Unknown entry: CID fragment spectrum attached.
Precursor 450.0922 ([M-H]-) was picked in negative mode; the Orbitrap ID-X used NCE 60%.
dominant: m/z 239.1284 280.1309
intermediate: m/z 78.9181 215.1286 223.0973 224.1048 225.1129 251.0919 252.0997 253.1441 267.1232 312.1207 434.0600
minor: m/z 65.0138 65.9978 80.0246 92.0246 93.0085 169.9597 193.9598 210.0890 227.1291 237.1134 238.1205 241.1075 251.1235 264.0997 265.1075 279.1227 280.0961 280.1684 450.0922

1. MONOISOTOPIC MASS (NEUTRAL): 451.1008
2. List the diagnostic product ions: 78.9181 = bromide
3. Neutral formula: C22H22BrN5O
4. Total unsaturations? 14
5. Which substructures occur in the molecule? aniline nitrogen, benzene ring, pyrimidine, aryl bromide
6. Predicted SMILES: CC(C)(C)c1ccc(-c2nc3nc(CNc4ccc(Br)cc4)cc(=O)n3[nH]2)cc1
7. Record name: 5-{[(4-BROMOPHENYL)AMINO]METHYL}-2-(4-TERT-BUTYLPHENYL)-4H,7H-[1,2,4]TRIAZOLO[1,5-A]PYRIMIDIN-7-ONE
